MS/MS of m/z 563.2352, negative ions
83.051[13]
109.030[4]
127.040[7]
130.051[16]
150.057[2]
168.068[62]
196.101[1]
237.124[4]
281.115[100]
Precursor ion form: [2M-H]-. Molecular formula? C13H18N2O5. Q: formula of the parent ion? C26H35N4O10-. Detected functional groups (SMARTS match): carboxylic acid, amide, morpholine. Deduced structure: Cc1noc(C)c1C(C)C(=O)N1CCOCC1C(=O)O. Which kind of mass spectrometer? Bruker timsTOF Pro 2. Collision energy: 20/40/60 eV combined. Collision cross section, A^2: 226.7.
